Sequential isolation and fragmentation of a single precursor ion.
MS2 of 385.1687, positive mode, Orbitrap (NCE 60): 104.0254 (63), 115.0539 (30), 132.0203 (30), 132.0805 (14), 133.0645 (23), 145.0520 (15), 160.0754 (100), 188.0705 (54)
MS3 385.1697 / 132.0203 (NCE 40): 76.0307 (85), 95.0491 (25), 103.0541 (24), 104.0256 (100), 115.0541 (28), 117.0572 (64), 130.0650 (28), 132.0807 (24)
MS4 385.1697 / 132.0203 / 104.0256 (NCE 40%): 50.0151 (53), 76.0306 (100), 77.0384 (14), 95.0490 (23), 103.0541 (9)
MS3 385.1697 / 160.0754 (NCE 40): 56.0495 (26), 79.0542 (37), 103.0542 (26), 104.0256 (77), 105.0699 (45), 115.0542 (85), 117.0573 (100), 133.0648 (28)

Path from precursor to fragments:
C20H25N4O2S+, minus C12H21N4S gives C8H4O2+, minus CO gives C7H4O+
C20H25N4O2S+, minus C10H15N3OS gives C10H10NO+
1. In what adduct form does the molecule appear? [M+H]+
2. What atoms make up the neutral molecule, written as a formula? C20H24N4O2S
3. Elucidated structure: Cc1csc(N2CCN(C(=O)c3ccc(C(=O)NC4CC4)cc3)CC2C)n1
